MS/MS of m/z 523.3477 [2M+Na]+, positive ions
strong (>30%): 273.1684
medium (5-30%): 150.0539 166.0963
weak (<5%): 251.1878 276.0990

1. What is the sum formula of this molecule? C13H22N4O
2. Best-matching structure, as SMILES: CCN(C(=O)Nc1c(C)nn(CC)c1C)C1CC1
3. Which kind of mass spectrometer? Bruker timsTOF Pro 2
4. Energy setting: 40 eV
5. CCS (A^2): 225.0
